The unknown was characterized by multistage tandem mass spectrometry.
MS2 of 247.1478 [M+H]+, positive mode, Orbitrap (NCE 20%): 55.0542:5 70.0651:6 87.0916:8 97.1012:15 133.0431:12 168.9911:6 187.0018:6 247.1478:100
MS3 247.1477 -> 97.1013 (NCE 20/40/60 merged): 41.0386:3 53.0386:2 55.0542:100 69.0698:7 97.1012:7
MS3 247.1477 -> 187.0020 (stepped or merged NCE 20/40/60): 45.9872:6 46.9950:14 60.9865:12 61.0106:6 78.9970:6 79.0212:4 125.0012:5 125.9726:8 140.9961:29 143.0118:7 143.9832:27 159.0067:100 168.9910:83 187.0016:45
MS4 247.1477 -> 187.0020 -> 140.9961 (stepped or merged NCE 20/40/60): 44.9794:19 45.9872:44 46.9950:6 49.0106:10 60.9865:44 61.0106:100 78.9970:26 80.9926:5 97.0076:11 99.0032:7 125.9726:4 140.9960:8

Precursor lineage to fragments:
C11H23N2O2S+ -(C4H10N2O2S)-> C7H13+
1. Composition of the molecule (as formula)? C11H22N2O2S
2. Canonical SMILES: NC1CCN(S(=O)(=O)CC2CCCCC2)C1
